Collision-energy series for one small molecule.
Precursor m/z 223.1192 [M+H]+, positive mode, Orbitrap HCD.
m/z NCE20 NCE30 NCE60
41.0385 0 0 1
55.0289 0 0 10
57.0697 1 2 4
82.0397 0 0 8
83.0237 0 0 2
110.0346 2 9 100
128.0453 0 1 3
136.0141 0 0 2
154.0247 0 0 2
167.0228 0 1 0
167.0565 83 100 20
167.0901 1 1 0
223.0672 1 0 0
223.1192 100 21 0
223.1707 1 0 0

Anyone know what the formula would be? C10H14N4O2. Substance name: 3-Isobutyl-1-methylxanthine. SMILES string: CC(C)Cn1c(=O)n(C)c(=O)c2[nH]cnc21.
